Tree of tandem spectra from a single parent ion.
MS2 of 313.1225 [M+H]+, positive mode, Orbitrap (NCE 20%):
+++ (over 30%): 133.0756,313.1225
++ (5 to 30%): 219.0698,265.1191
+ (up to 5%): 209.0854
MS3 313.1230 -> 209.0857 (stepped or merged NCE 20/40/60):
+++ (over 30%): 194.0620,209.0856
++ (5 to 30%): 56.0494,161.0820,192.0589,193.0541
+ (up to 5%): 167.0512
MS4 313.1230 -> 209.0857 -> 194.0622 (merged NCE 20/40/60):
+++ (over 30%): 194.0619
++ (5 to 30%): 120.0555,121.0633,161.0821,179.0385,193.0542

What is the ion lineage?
C15H17N6S+ -(C6H4N2)-> C9H13N4S+ -(CH3)-> C8H10N4S+
1. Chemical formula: C15H16N6S
2. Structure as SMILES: c1cccnc1N1CC(N(C)c2nc(SC)ncc2C#N)C1
3. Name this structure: 4-{methyl[1-(pyridin-2-yl)azetidin-3-yl]amino}-2-(methylsulfanyl)pyrimidine-5-carbonitrile
